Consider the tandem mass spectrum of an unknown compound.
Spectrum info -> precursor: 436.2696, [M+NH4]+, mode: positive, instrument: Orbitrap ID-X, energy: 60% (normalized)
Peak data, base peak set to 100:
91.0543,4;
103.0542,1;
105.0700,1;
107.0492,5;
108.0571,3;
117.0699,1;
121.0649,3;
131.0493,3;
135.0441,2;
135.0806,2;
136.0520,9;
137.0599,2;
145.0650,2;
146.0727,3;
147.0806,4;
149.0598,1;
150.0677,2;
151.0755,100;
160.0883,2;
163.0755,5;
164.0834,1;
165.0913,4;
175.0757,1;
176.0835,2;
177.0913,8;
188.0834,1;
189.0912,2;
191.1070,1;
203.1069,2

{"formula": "C24H34O6", "smiles": "COCC(Cc1ccc(OC)c(OC)c1)C(COC)Cc1ccc(OC)c(OC)c1", "name": "Phyllanthin", "main_family": "Phyllanthaceae"}
